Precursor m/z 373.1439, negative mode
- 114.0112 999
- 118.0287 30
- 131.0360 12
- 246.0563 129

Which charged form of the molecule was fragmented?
[M-H]-
So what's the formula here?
C19H23ClN4O2
What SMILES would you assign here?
CC(=O)N1CCN(Cc2ccc(NC(=O)c3cc(Cl)cn3C)cc2)CC1
Which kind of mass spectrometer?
Bruker timsTOF Pro 2
CE:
60 eV
CCS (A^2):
204.2
